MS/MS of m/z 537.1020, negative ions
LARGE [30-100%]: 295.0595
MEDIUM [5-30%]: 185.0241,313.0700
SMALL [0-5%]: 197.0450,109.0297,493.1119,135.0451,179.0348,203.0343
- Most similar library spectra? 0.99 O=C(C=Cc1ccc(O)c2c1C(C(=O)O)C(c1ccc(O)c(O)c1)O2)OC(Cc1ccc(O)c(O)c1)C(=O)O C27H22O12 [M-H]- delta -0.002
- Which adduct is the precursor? [M-H]-
- Neutral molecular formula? C27H22O12
- Assign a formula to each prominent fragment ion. 313.0700 C17H13O6-, 295.0595 C17H11O5-, 185.0241 C11H5O3-
- Class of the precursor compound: 2-arylbenzofuran flavonoids
- Tentative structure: O=C(O)C=Cc1ccc(O)c2c1C(C(=O)OC(Cc1ccc(O)c(O)c1)C(=O)O)C(c1ccc(O)c(O)c1)O2
- MS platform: Orbitrap ID-X
- Which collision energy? NCE 20%
